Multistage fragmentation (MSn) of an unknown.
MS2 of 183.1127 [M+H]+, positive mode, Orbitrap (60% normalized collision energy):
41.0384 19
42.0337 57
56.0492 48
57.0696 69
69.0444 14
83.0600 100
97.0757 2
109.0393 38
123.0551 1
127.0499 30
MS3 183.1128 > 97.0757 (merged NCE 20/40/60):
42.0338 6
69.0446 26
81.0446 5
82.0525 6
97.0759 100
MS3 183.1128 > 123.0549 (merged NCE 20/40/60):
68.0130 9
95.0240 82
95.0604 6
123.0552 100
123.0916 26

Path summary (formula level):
C9H15N2O2+ -(C3H8O)-> C6H7N2O+
{"formula": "C9H14N2O2", "smiles": "n1(C(C)(C)C)cc(C(=O)O)c(C)n1"}
